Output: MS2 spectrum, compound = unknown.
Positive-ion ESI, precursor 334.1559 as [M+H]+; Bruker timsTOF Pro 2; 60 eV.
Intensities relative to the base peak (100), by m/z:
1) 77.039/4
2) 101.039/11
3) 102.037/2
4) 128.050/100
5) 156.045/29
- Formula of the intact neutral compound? C20H19N3O2
- Connectivity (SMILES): O=C(c1cccc2cccnc12)N1CCN(c2ccccc2O)CC1
- Putative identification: 2-[4-(quinoline-8-carbonyl)piperazin-1-yl]phenol
